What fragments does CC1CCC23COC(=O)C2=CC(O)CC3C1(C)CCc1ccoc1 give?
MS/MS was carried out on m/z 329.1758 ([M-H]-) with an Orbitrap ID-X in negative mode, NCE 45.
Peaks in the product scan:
strong (>30%): 301.1793 299.1635 255.1741
medium (5-30%): 329.1740 314.1504 311.1270 285.1849 283.1323 253.1585 251.1427 229.1222 227.1433 57.0342
weak (<5%): 313.1425 299.1315 269.1531 255.1411 44.9979
